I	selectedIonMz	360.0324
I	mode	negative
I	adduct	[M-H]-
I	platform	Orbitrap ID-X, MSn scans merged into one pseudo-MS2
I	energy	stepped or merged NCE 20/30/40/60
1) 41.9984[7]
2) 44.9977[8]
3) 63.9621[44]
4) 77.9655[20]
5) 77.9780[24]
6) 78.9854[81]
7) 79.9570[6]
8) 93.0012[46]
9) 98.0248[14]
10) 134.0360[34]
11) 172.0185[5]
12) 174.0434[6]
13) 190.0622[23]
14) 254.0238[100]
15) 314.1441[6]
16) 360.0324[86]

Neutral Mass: 361.0402
Precursor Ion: C12H14N3O6S2-
Formula: C12H15N3O6S2
Rdbe: 7
Groups: imide, sulfone, sulfonamide, pyridine
Smiles: CS(=O)(=O)CCNS(=O)(=O)c1ccc(N2C(=O)CCC2=O)nc1
